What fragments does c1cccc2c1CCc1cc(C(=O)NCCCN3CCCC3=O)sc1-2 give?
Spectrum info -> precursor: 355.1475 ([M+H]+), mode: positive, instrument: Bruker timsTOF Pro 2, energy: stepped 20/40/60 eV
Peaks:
213.0380   999 C13H9OS+ / 169.0982   290 C8H13N2O2+ / 141.0708   234 / 185.0428   117 C12H9S+ / 152.0630   115 / 126.0929   87 C7H12NO+ / 355.1481   83 C20H23N2O2S+ / 184.0350   57 C12H8S+
